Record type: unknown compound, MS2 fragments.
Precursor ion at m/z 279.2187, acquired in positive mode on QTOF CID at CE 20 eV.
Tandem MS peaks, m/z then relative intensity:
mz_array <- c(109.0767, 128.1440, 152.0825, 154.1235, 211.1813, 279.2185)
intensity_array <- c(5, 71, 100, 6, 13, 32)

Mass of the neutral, [M+H]+ basis: 279.2187 - 1.0073 = 278.2114 Da
The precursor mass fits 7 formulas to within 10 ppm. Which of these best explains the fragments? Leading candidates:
C12H27FN4O2 -1.4 ppm, 37%
C15H26N4O +2.7 ppm, 100%
C8H23FN10 +8.3 ppm, 37%
The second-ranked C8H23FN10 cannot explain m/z 152.0825, whereas C15H26N4O assigns it as C7H10N3O+.
With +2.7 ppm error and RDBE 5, C15H26N4O fits the fragments better than the alternatives.
Assign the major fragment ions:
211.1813 C12H23N2O+, loss of C3H4N2
154.1235 C9H16NO+, loss of C6H11N3
152.0825 C7H10N3O+, loss of C8H17N
128.1440 C8H18N+, loss of C7H9N3O
109.0767 C6H9N2+, loss of C9H18N2O
Compound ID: 4,4-dimethyl-N-[3-(1H-pyrazol-1-yl)propyl]azepane-1-carboxamide; molecular formula C15H26N4O; SMILES CC1(C)CCCN(C(=O)NCCCn2cccn2)CC1
